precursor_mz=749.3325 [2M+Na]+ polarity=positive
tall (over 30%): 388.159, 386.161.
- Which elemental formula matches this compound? C19H26ClN3O2
- Instrument: Bruker timsTOF Pro 2
- CE: 40 eV
- CCS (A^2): 254.9
